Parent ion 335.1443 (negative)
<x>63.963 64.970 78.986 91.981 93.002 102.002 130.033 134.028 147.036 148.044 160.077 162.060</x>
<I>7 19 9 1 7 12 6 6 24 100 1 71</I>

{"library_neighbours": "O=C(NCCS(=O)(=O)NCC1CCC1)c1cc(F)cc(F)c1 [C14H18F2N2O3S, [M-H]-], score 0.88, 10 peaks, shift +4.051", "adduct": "[M-H]-", "formula": "C17H24N2O3S", "smiles": "O=C(NCCS(=O)(=O)NCC1CCC1)C1CC1c1ccccc1", "instrument": "Bruker timsTOF Pro 2", "collision_energy": "40 eV", "ccs": "185.6"}
